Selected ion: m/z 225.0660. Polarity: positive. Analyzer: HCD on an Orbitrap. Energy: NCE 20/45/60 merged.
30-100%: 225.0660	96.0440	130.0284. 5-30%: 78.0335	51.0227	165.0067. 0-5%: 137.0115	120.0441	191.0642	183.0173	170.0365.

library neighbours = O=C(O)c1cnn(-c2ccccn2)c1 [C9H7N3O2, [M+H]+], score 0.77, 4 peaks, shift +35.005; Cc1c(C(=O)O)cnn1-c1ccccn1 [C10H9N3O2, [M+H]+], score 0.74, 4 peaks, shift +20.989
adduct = [M+H-H2O]+
neutral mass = 242.0691
formula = C13H10N2O3
rdbe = 10
groups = carboxylic acid; amide; benzene ring; pyridine
smiles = O=C(O)c1ccccc1C(=O)Nc1ccccn1
